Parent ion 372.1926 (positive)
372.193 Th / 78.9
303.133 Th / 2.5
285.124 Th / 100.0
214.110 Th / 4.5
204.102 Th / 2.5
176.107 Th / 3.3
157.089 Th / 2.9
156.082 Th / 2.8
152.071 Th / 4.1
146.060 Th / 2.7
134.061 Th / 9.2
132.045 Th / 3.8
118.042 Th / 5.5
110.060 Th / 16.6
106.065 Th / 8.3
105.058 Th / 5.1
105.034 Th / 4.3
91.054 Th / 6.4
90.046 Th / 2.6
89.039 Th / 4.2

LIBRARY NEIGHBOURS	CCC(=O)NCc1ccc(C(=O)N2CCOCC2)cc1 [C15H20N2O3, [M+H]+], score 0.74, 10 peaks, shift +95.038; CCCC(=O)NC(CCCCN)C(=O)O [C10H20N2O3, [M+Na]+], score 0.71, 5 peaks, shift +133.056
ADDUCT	[M+H]+
CANDIDATE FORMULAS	C20H25N3O4 (+2.2 ppm), C15H31F2N3OS2 (-6.3 ppm), C17H26F5NO2 (-8.2 ppm), C17H27ClFN5O (-9.4 ppm); 60 CHNOPSFCl formulas within 10 ppm
FORMULA	C20H25N3O4
FRAGMENTS	285.124 C16H17N2O3+; 214.110 C13H14N2O+; 134.061 C8H8NO+; 110.060 C6H8NO+; 106.065 C7H8N+; 105.058 C7H7N+; 105.034 C7H5O+; 91.054 C7H7+
SMILES	Cc1noc(C)c1CCC(=O)NCc1ccc(C(=O)N2CCOCC2)cc1
NAME	3-(3,5-dimethyl-1,2-oxazol-4-yl)-N-{[4-(morpholine-4-carbonyl)phenyl]methyl}propanamide
INSTRUMENT	Bruker timsTOF Pro 2
COLLISION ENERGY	stepped 20/40/60 eV
CCS	180.5
